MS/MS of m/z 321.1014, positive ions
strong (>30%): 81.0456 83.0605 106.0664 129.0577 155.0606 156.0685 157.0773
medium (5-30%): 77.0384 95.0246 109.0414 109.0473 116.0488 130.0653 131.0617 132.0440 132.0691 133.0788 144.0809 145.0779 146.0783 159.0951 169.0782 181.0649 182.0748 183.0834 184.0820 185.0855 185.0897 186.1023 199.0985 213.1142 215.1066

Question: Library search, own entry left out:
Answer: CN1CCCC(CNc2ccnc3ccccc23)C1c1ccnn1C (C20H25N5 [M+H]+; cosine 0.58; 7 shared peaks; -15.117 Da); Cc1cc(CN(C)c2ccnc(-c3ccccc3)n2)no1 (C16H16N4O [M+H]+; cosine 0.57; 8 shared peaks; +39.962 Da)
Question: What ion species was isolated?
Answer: [M+H]+
Question: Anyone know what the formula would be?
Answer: C14H16N4O3S
Question: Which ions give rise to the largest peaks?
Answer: 199.0985 C11H11N4+; 169.0782 C8H13N2S+; 131.0617 C8H7N2+; 129.0577 C9H7N+; 106.0664 C7H8N+; 95.0246 C4H3N2O+; 83.0605 C4H7N2+; 81.0456 C4H5N2+
Question: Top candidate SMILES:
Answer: Cn1nccc1C(=O)Nc1cccc2c1CCN2S(C)(=O)=O
Question: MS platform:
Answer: Bruker timsTOF Pro 2
Question: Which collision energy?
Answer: 60 eV
Question: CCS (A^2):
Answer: 165.4
